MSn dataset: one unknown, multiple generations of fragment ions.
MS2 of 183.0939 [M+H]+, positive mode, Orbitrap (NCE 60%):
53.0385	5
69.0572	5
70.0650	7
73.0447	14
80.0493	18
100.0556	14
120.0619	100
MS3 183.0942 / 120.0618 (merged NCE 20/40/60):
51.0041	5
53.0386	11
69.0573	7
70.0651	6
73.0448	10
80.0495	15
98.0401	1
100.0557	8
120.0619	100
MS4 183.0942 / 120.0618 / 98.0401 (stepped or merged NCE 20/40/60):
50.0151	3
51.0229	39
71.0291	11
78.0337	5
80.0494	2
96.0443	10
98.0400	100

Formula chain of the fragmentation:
C6H13F2N2O2+, minus CH5NO2 gives C5H8F2N+, minus FH3 gives C5H5FN+
Q: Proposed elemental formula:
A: C6H12F2N2O2
Q: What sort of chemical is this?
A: Carboxylic acids and derivatives / Amino acids, peptides, and analogues
Q: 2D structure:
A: NCCCC(N)(C(=O)O)C(F)F
Q: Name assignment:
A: Eflornithine
